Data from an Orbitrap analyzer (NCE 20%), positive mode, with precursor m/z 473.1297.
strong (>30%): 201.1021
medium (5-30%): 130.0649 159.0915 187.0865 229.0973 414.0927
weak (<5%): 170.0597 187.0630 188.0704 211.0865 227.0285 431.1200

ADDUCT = [M+H]+
NEUTRAL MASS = 472.1222
FORMULA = C22H18F6N2O3
PRECURSOR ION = C22H19F6N2O3+
CLASS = Organic acids and derivatives > Carboxylic acids and derivatives > Amino acids, peptides, and analogues
SMILES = CC(=O)NC(Cc1c[nH]c2ccccc12)C(=O)OCc1cc(C(F)(F)F)cc(C(F)(F)F)c1
